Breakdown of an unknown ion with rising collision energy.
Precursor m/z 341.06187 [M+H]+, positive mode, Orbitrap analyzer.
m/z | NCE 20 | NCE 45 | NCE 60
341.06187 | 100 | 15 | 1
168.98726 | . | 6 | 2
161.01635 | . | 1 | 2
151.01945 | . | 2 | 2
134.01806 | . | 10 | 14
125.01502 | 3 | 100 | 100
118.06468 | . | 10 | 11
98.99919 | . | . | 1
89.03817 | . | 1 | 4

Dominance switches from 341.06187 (C17H14ClN4S+) to 125.01502 (C7H6Cl+) across the collision energy range.
1. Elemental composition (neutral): C17H13ClN4S
2. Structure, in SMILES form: Cc1ccc(-c2nnc3sc(Cc4cccc(Cl)c4)nn23)cc1
